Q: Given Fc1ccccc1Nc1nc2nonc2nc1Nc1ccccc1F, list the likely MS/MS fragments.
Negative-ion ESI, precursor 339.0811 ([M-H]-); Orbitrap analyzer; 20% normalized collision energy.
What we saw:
strong (>30%): 158.036 299.068 319.074 339.079
medium (5-30%): 135.037 289.076
weak (<5%): 41.998 247.060 274.072
